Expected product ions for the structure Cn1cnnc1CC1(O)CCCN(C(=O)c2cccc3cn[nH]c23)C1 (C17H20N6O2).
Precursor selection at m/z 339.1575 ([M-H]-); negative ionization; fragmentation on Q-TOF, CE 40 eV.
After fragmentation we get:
81.034 <24> (C5H5O-) | 96.057 <25> (C4H6N3-) | 116.038 <8> (C7H4N2-) | 117.046 <20> (C7H5N2-) | 145.040 <9> (C8H5N2O-) | 159.057 <5> (C9H7N2O-) | 224.083 <26> (C13H10N3O-) | 242.094 <100> (C13H12N3O2-)
CCS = 177.0
